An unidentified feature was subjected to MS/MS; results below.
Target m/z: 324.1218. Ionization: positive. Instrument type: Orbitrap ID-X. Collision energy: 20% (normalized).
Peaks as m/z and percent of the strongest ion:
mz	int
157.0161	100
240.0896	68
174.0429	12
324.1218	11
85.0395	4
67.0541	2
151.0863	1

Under [M+H]+, neutral M equals 324.1218 - 1.0073 = 323.1145 Da.
Taking C14H18ClN5O2 from the 29 candidates at 5 ppm (-1.2 ppm error, RDBE 8).
Candidate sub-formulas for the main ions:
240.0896 C11H15ClN3O+, loss of C3H4N2O
174.0429 C6H9ClN3O+, loss of C8H10N2O
157.0161 C6H6ClN2O+, loss of C8H13N3O
85.0395 C3H5N2O+, loss of C11H14ClN3O
Portions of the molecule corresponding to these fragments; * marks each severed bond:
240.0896 *C1CCCC1NC(=O)c1c(Cl)cnn1CC
174.0429 *NC(=O)c1c(Cl)cnn1CC
157.0161 *C(=O)c1c(Cl)cnn1CC
85.0395 *Oc1cn[nH]c1
Final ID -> CCn1ncc(Cl)c1C(=O)NC1CCCC1Oc1cn[nH]c1 | C14H18ClN5O2
